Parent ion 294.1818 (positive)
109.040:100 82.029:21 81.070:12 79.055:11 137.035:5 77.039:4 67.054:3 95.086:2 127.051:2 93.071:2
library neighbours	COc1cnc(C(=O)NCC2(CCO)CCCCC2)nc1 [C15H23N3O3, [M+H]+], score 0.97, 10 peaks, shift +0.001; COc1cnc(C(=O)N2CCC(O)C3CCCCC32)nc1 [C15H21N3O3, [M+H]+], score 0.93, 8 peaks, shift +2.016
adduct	[M+H]+
candidate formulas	C15H23N3O3 (+2.0 ppm), C13H25F2N3S (+2.7 ppm), C15H26ClF2N (+8.0 ppm), C12H27N3O3S (-9.5 ppm); 13 CHNOPSFCl formulas within 10 ppm
formula	C15H23N3O3
fragments	109.040 C5H5N2O+; 81.070 C6H9+; 79.055 C6H7+
rdbe	6
smiles	COc1cnc(C(=O)NCC2(C(C)CCO)CCC2)nc1
instrument	Bruker timsTOF Pro 2
collision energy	60 eV
ccs	167.8
